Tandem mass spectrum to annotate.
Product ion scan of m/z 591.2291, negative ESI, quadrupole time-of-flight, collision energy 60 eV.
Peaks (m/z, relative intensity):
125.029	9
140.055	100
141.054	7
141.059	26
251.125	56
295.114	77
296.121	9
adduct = [2M-H]-
formula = C14H20N2O3S
smiles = CC(NC(=O)C1CC1C(=O)O)c1nc(C(C)(C)C)cs1
name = 2-{[1-(4-tert-butyl-1,3-thiazol-2-yl)ethyl]carbamoyl}cyclopropane-1-carboxylic acid
